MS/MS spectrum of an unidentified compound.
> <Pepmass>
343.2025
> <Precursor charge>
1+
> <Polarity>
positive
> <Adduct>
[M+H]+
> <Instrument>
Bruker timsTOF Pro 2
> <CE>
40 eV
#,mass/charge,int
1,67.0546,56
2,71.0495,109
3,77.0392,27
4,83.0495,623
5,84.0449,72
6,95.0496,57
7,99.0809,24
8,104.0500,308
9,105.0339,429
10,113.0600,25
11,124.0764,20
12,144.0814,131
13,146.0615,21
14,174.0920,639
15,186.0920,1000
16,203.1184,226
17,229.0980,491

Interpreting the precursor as [M+H]+ gives M = 343.2025 - 1.0073, i.e. 342.1952 Da.
Mass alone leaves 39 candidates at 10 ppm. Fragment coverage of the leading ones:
C13H26N8OS +0.6 ppm, 75%
C20H26N2O3 +2.6 ppm, 100%
C10H24F2N8O3 +3.7 ppm, 77%
C14H27N6O2P +5.6 ppm, 65%
C13H23FN8O2 +7.1 ppm, 65%
Best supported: C20H26N2O3, mass error +2.6 ppm, RDBE 9.
Given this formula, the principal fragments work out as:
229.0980 C13H13N2O2+, loss of C7H14O
203.1184 C12H15N2O+, loss of C8H12O2
186.0920 C12H12NO+, loss of C8H15NO2
174.0920 C11H12NO+, loss of C9H15NO2
105.0339 C7H5O+, loss of C13H22N2O2
104.0500 C7H6N+, loss of C13H21NO3
83.0495 C5H7O+, loss of C15H20N2O2
The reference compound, CCOC1CC(CC(=O)NCCc2nc(-c3ccccc3)oc2C)C1, has the formula C20H26N2O3.
